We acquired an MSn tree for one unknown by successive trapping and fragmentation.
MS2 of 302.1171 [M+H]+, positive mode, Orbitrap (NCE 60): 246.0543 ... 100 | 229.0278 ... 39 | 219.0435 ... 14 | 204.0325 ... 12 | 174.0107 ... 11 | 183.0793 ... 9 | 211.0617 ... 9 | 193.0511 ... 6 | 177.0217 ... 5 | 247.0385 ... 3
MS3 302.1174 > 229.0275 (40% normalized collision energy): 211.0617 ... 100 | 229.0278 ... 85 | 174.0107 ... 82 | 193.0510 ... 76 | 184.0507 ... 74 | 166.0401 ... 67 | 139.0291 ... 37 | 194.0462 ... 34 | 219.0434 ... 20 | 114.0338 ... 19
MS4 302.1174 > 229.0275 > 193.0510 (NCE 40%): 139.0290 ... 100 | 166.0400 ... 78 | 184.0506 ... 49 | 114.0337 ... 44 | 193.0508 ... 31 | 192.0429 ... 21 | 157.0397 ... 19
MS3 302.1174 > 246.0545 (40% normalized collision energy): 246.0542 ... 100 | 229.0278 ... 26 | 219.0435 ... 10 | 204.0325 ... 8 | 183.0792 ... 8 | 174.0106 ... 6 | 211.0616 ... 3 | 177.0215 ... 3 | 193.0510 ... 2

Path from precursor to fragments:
C15H17ClN5+ -(C4H11N)-> C11H6ClN4+ -(ClH)-> C11H5N4+
C15H17ClN5+ -(C4H8)-> C11H9ClN5+
FORMULA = C15H16ClN5
SMILES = CC(C)(C)n1nc(-c2ccc(Cl)cc2)c2c(N)ncnc21
NAME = PP-2
